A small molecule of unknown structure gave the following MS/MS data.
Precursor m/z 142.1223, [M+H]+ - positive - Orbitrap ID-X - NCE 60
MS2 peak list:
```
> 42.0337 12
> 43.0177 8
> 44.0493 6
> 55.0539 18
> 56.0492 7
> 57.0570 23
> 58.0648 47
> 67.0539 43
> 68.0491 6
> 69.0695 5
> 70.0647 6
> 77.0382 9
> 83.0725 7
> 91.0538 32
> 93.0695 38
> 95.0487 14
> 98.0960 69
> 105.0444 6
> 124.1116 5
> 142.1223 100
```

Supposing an [M+H]+ ion, M works out to 142.1223 - 1.0073 = 141.1150 Da.
Exactly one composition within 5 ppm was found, C8H15NO, at -2.4 ppm and RDBE 2.
Peak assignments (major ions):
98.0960 C6H12N+, loss of C2H4O
93.0695 C7H9+, loss of CH7NO
91.0538 C7H7+, loss of CH9NO
67.0539 C5H7+, loss of C3H9NO
58.0648 C3H8N+, loss of C5H8O
To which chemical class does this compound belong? Alkaloids and derivatives > Tropane alkaloids
Reported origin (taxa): Duboisia myoporoides, Datura inoxia, among others
Identification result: Tropine (C8H15NO) with SMILES CN1C2CCC1CC(O)C2.
